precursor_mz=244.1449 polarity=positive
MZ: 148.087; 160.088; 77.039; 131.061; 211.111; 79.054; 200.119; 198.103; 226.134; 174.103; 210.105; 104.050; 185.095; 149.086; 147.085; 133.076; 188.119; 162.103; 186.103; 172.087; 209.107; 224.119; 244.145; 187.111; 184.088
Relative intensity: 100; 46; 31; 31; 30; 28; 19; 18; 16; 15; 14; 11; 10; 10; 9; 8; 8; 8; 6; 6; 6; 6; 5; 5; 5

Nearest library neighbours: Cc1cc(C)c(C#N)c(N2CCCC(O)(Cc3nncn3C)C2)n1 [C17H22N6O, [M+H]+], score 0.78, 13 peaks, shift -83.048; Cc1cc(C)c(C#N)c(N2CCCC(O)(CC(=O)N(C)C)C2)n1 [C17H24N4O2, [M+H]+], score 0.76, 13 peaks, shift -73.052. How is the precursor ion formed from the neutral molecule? [M+H]+. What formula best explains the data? C14H17N3O. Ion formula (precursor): C14H18N3O+. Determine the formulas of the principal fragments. 160.088 C9H10N3+, 148.087 C8H10N3+, 77.039 C6H5+. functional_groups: nitrile, pyridine. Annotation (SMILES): Cc1cc(C)c(C#N)c(NC2CC3CCC2O3)n1. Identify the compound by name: 4,6-dimethyl-2-({7-oxabicyclo[2.2.1]heptan-2-yl}amino)pyridine-3-carbonitrile. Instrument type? Bruker timsTOF Pro 2. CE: 40 eV. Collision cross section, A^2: 155.8.
